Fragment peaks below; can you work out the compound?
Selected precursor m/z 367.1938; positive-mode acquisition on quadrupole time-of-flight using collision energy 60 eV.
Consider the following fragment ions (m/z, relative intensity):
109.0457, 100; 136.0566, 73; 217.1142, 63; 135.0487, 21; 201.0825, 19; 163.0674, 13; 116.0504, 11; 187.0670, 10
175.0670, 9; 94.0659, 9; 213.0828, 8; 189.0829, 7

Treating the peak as [M+H]+ leaves a neutral of 367.1938 - 1.0073 = 366.1865 Da.
There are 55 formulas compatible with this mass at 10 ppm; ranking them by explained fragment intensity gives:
C21H23FN4O +2.6 ppm, 100%
C14H20F2N10 +6.8 ppm, 100%
C18H24F2N4O2 -0.6 ppm, 98%
No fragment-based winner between C21H23FN4O and C14H20F2N10; C21H23FN4O is assigned (+2.6 ppm, RDBE 12).
Breaking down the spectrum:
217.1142 C13H14FN2+, loss of C8H10N2O
201.0825 C12H10FN2+, loss of C9H14N2O
187.0670 C11H8FN2+, loss of C10H16N2O
163.0674 C9H8FN2+, loss of C12H16N2O
109.0457 C7H6F+, loss of C14H18N4O; fluorobenzyl
Cleaved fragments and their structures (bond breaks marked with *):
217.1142 *C(c1nccn1-c1ccc(F)cc1)C(*)(C)C
163.0674 *c1nccn1-c1ccc(F)cc1
What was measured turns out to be CC1CC(C#N)(C(=O)N2CC(C)(C)C2c2nccn2-c2ccc(F)cc2)C1, i.e. C21H23FN4O.
